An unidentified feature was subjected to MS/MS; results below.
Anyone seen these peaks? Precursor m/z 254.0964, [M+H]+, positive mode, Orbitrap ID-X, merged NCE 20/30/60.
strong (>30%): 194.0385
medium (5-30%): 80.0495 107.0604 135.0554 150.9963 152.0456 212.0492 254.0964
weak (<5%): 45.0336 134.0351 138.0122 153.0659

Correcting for [M+H]+, the parent compound comes out at 254.0964 - 1.0073 = 253.0891 Da.
Tolerance 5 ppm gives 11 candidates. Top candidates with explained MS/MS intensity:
C9H9F2N7 +1.5 ppm, 21%
C11H15N3O2S +2.5 ppm, 100%
C6H10F3N7O -3.0 ppm, 21%
C10H17ClFNO3 +4.0 ppm, 73%
C9H17FNO4P +4.7 ppm, 56%
We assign C11H15N3O2S, which fits the MS/MS peaks best (+2.5 ppm; RDBE = 6).
The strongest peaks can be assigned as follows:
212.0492 C8H10N3O2S+, loss of propene (C3H6)
194.0385 C8H8N3OS+, loss of C3H8O
150.9963 C6H3N2OS+, loss of C5H13NO
138.0122 C5H4N3S+, loss of C6H12O2
45.0336 C2H5O+, loss of C9H11N3OS
Annotated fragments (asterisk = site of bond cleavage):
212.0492 *OCCn1c(=S)[nH]c(=O)c2[nH]ccc21
194.0385 *CCn1c(=S)[nH]c(=O)c2[nH]ccc21
Answer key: Verdiperstat (C11H15N3O2S); SMILES CC(C)OCCn1c(=S)[nH]c(=O)c2[nH]ccc21
Class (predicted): Pyrrolopyrimidines
